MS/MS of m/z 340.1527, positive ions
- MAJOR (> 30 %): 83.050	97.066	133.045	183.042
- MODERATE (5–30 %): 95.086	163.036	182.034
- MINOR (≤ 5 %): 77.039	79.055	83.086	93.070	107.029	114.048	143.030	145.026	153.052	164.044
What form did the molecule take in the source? [M+H]+. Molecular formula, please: C18H20F3NO2. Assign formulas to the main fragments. 183.042 C10H6F3+; 182.034 C10H5F3+; 133.045 C9H6F+; 97.066 C6H9O+; 95.086 C7H11+; 83.050 C5H7O+; 77.039 C6H5+. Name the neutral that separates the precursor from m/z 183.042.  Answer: C8H15NO2. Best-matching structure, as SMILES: C1CC(C(C)C(=O)NCC#Cc2ccc(C(F)(F)F)cc2)CCO1. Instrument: Bruker timsTOF Pro 2. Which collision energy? 60 eV. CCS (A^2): 188.3.
